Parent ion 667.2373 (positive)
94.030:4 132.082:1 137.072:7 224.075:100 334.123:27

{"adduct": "[2M+H]+", "neutral_mass": "333.1147", "formula": "C16H19N3O3S", "fragments": "224.075 C11H14NO2S+; 137.072 C7H9N2O+; 94.030 C5H4NO+", "groups": "amide; aniline nitrogen; sulfonamide; benzene ring", "smiles": "CC(NC(=O)c1ccc[nH]1)c1ccc(N2CCCS2(=O)=O)cc1", "name": "N-{1-[4-(1,1-dioxo-1lambda6,2-thiazolidin-2-yl)phenyl]ethyl}-1H-pyrrole-2-carboxamide", "instrument": "Bruker timsTOF Pro 2", "collision_energy": "stepped 20/40/60 eV", "ccs": "233.3"}
